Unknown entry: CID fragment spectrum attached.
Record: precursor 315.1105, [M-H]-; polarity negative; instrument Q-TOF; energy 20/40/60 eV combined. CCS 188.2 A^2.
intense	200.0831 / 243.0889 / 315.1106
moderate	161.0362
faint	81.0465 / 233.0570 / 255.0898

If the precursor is [M-H]-, then M = 315.1105 + 1.0073 = 316.1178 Da.
Within 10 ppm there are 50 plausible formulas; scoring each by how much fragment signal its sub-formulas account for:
C8H22ClN6O3P -0.6 ppm, 100%
C10H19F3N4O2S -1.0 ppm, 100%
C15H16N4O4 +2.0 ppm, 100%
C10H17ClN8O2 +4.7 ppm, 100%
C9H17N8O3P +5.2 ppm, 100%
Fragment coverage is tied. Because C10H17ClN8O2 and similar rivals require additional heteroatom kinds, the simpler C15H16N4O4 is chosen (+2.0 ppm; RDBE 10).
How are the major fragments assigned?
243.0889 C12H11N4O2-, loss of C3H4O2
233.0570 C11H9N2O4-, loss of C4H6N2
200.0831 C11H10N3O-, loss of C4H5NO3
161.0362 C8H5N2O2-, loss of C7H10N2O2
81.0465 C4H5N2-, loss of C11H10N2O4
Suggested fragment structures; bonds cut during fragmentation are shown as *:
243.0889 *NC(=O)c1ccc(NC(=O)c2ccnn2C)cc1
233.0570 *C(=O)Nc1ccc(C(=O)NCCC(=O)O)cc1
200.0831 *c1ccc(NC(=O)c2ccnn2C)cc1
161.0362 *NC(=O)c1ccc(NC(*)=O)cc1
The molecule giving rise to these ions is C(=O)(NCCC(=O)O)c1ccc(NC(=O)c2ccnn2C)cc1 (C15H16N4O4).
